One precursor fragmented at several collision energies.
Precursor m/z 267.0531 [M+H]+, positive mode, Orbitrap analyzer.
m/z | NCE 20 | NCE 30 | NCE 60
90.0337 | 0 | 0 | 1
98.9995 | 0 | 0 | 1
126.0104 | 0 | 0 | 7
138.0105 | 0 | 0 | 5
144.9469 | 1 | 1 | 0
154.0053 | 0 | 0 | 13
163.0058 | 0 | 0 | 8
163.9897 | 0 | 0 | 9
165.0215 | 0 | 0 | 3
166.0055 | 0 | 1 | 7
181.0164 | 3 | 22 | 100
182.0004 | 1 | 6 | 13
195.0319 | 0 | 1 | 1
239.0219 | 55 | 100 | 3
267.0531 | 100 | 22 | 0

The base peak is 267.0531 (C12H12ClN2O3+) when the collision energy is low and 181.0164 (C8H6ClN2O+) when it is high.
- Fragment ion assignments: 239.0219 C10H8ClN2O3+, 181.0164 C8H6ClN2O+
- Which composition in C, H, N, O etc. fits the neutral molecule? C12H11ClN2O3
- Give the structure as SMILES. CCOC(=O)Cn1cnc2cc(Cl)ccc2c1=O
